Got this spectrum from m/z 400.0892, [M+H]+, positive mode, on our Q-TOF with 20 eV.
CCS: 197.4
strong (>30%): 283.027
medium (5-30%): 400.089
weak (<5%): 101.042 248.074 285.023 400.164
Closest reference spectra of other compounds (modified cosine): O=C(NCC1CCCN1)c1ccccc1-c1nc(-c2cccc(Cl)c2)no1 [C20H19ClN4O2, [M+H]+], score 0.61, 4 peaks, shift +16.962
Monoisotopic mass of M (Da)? 399.0808
What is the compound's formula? C20H18ClN3O2S
Present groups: amide; thioether; benzene ring; aryl chloride
Output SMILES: O=C(NC1CCSCC1)c1ccccc1-c1nc(-c2cccc(Cl)c2)no1
